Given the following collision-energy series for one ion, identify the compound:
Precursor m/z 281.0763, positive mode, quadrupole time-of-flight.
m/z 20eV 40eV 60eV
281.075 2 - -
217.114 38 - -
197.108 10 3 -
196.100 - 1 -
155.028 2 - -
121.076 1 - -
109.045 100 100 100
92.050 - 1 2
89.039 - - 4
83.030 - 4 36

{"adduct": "[M+H]+", "fragments": "109.045 C7H6F+", "formula": "C13H13FN2O2S", "smiles": "Cc1ccnc(NS(=O)(=O)Cc2ccc(F)cc2)c1"}
